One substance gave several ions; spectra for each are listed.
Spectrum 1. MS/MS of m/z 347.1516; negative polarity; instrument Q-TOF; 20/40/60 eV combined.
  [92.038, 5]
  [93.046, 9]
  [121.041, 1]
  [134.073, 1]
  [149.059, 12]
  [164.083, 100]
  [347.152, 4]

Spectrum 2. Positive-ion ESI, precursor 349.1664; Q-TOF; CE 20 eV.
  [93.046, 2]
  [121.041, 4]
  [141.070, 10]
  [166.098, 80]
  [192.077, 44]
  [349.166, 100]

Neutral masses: 348.1589 from 347.1516 as [M-H]-; 348.1591 from 349.1664 as [M+H]+.
1. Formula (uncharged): C20H20N4O2
2. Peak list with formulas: from the [M-H]- precursor, 164.083 C8H10N3O-; 93.046 C5H5N2-; 92.038 C5H4N2-
3. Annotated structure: CN(C)C(=O)c1cc(NC(=O)NCc2ccc3ccccc3c2)ccn1
